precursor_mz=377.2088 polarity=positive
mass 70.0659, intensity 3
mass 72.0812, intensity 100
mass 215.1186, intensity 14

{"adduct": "[M+H]+", "formula": "C21H24N6O", "precursor_ion": "C21H25N6O+", "fragments": "215.1186 C13H15N2O+; 72.0812 C4H10N+; 70.0659 C4H8N+", "smiles": "C(CNC(=O)c1cn(CCN(C)C)c2ccccc12)Nc1ncccc1C#N", "name": "N-{2-[(3-cyanopyridin-2-yl)amino]ethyl}-1-[2-(dimethylamino)ethyl]-1H-indole-3-carboxamide", "instrument": "Bruker timsTOF Pro 2", "collision_energy": "40 eV", "ccs": "187.2"}
